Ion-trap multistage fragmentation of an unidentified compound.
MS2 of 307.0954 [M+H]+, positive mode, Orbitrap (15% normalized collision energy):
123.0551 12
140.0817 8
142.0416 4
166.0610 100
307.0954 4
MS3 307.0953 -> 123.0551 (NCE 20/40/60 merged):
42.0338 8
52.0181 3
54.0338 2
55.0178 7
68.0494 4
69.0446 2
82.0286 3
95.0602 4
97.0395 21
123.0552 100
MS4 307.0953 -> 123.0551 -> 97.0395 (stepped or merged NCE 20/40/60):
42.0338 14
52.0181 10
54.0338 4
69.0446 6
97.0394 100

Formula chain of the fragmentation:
C14H16ClN4O2+ -(C8H9ClN2O)-> C6H7N2O+ -(C2H2)-> C4H5N2O+
Which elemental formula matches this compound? C14H15ClN4O2
What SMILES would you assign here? Cc1c(Cl)cccc1NC(=O)NCCn1ncccc1=O
